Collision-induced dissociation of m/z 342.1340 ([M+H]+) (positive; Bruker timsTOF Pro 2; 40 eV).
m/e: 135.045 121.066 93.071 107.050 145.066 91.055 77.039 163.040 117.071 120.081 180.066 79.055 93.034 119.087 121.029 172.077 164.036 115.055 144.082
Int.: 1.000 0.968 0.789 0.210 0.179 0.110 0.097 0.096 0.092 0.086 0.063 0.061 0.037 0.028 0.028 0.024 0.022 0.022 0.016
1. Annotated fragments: 163.040 C9H7O3+, 145.066 C10H9O+, 135.045 C8H7O2+, 121.066 C8H9O+, 107.050 C7H7O+, 93.071 C7H9+, 91.055 C7H7+, 77.039 C6H5+
2. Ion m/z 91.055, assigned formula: C7H7+
3. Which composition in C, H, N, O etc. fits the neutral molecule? C19H19NO5
4. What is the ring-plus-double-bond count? 11
5. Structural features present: carboxylic acid, amide, benzene ring
6. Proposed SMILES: Cc1cccc(C(CC(=O)O)NC(=O)C2COc3ccccc3O2)c1
